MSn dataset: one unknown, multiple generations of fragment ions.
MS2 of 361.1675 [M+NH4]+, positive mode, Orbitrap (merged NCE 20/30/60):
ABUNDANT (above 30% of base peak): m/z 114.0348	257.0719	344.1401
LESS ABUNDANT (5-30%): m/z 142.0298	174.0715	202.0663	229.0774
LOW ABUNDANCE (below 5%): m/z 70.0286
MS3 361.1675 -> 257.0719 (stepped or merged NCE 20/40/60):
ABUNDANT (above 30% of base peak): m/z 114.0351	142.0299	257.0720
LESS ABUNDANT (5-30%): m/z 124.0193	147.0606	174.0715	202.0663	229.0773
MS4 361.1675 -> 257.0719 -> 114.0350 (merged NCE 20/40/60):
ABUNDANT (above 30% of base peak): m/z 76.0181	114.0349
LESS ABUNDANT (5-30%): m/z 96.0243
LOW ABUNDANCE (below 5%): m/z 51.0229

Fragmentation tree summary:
C18H22FN4O3+ -(C4H12N2O)-> C14H10FN2O2+
Formula	C18H18FN3O3
Smiles	c1nc(C(=O)Nc2ccc(C)c(C(=O)N3CCOCC3)c2)ccc1F
